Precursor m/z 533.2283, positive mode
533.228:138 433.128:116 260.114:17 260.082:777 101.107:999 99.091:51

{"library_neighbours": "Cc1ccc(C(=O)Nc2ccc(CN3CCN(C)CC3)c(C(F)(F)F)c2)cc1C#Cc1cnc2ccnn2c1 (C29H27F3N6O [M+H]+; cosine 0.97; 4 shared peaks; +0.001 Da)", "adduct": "[M+H]+", "neutral_mass": "532.2198", "candidate_formulas": "C23H38ClN4O6P (-1.4 ppm), C29H27F3N6O (+2.2 ppm), C18H35F3N8O3S2 (-2.9 ppm); 204 CHNOPSFCl formulas within 5 ppm", "formula": "C29H27F3N6O", "name": "Ponatinib", "smiles": "Cc1ccc(C(=O)Nc2ccc(CN3CCN(C)CC3)c(C(F)(F)F)c2)cc1C#Cc1cnc2cccnn12", "instrument": "Orbitrap ID-X", "collision_energy": "NCE 20"}
